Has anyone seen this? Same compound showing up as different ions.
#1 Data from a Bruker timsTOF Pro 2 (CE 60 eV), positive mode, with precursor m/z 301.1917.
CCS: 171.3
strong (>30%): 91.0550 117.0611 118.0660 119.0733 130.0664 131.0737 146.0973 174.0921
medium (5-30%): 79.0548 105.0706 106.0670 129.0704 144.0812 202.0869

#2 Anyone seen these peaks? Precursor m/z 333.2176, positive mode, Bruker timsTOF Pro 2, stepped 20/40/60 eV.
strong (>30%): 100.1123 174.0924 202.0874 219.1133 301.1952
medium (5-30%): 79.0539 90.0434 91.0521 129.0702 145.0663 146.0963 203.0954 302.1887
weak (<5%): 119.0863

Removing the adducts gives 332.2106 from 301.1917 as [M+H-CH3OH]+, 332.2103 from 333.2176 as [M+H]+.
Formula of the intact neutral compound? C19H28N2O3. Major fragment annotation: from the [M+H]+ precursor, 301.1952 C18H25N2O2+, 219.1133 C12H15N2O2+, 202.0874 C12H12NO2+, 174.0924 C11H12NO+, 100.1123 C6H14N+. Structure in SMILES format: CCC(CC)(CNC(=O)Cc1cccc(N2CCCC2=O)c1)OC.
